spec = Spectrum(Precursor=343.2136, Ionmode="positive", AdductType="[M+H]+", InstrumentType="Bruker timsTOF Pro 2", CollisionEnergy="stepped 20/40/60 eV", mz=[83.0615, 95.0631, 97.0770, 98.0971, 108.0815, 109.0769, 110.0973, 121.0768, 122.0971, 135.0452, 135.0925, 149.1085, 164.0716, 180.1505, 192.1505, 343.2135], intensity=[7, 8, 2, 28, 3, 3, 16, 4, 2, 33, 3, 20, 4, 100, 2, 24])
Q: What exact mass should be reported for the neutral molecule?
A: 342.2056
Q: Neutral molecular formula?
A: C19H26N4O2
Q: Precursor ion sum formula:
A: C19H27N4O2+
Q: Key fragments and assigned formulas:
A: 180.1505 C10H18N3+, 149.1085 C9H13N2+, 135.0452 C8H7O2+, 110.0973 C7H12N+, 98.0971 C6H12N+
Q: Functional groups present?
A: secondary amine, tertiary amine, benzene ring, piperidine, imidazole
Q: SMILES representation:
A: CN1CCCC(CNCc2cccc3c2OCO3)C1c1cncn1C
